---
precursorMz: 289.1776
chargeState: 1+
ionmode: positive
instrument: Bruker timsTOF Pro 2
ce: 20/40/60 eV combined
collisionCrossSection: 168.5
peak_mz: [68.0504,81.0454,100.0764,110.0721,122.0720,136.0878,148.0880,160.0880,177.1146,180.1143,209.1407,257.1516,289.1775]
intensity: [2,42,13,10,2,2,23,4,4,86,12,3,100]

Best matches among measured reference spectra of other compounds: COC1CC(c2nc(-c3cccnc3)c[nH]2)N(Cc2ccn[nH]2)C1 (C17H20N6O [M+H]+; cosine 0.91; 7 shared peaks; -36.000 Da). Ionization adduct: [M+H]+. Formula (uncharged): C14H20N6O. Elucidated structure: COC1CC(c2nc(C3CC3)n[nH]2)N(Cc2ccn[nH]2)C1.
